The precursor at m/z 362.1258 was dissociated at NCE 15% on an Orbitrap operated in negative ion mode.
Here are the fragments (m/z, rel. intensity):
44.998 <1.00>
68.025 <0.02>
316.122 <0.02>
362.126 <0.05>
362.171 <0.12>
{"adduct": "[M+HCOO]-", "neutral_mass": "317.1288", "formula": "C15H16FN5O2", "groups": "alcohol; benzene ring; piperidine; aryl fluoride", "smiles": "OC1(Cn2ccnn2)CCN(c2nc3c(F)cccc3o2)CC1"}
